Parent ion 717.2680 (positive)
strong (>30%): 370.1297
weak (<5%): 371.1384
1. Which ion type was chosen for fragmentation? [2M+Na]+
2. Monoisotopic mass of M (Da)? 347.1401
3. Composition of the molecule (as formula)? C18H22ClN3O2
4. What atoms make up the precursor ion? C36H44Cl2N6NaO4+
5. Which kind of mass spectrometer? Bruker timsTOF Pro 2
6. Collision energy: 20 eV
7. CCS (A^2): 272.1
